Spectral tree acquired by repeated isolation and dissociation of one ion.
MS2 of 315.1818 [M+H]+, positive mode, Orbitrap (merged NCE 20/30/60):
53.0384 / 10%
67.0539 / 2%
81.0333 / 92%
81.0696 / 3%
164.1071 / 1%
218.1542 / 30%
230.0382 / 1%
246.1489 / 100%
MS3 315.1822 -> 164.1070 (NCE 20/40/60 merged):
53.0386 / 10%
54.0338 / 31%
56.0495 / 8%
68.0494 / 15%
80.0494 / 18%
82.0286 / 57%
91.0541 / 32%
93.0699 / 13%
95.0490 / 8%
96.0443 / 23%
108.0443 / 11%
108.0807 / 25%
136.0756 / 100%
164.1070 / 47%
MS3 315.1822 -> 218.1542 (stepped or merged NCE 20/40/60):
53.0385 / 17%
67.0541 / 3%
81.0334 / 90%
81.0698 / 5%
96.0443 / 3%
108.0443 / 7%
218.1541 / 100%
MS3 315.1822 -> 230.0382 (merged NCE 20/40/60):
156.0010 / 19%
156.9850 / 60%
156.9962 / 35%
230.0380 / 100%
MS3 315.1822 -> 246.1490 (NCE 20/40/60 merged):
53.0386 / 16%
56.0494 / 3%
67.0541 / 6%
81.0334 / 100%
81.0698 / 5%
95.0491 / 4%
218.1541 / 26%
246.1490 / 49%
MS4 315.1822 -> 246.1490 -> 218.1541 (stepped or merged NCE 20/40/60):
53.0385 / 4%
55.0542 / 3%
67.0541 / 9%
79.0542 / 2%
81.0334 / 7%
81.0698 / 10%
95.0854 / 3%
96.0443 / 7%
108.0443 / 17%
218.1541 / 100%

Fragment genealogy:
C17H23N4O2+ -(C7H9N3O)-> C10H14NO+
C17H23N4O2+ -(C3H3N3O)-> C14H20NO+
C17H23N4O2+ -(C2H3N3)-> C15H20NO2+ -(CO)-> C14H20NO+
FORMULA: C17H22N4O2
SMILES: O=C(c1ccc(Cn2ccnn2)o1)N1CCC2(CCCC2)CC1
